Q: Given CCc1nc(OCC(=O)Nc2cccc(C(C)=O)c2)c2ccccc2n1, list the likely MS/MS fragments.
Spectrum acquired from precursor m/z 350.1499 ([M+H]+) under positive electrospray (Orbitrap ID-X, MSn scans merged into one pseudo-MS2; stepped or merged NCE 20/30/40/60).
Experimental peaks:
[51.0229=5.5; 56.0495=10.5; 65.0385=5.0; 68.0494=27.4; 77.0385=17.5; 92.0494=9.9; 95.0491=11.1; 103.0542=22.0; 104.0256=6.0; 120.0443=6.8; 129.0447=8.8; 130.0289=10.0; 130.0650=78.6; 157.0760=21.5; 158.0600=48.5; 160.0630=5.9; 175.0866=55.5; 187.0866=100.0; 215.0818=67.1; 350.1500=46.7]
